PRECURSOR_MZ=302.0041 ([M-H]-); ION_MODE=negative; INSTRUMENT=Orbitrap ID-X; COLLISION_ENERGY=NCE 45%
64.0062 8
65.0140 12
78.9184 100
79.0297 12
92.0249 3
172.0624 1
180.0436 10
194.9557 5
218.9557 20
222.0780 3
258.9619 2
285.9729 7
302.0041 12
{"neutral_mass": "303.0120", "formula": "C12H10BrN5", "smiles": "CNc1ncnc2c1cnn2-c1cccc(Br)c1"}
